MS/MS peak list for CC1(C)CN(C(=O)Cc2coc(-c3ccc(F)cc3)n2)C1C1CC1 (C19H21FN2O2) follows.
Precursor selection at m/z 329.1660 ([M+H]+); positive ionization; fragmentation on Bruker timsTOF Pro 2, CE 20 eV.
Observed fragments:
Major (above 30% of base peak)	204.046, 233.073
Moderate (5-30%)	176.052, 329.167
Minor (below 5%)	109.102, 221.073
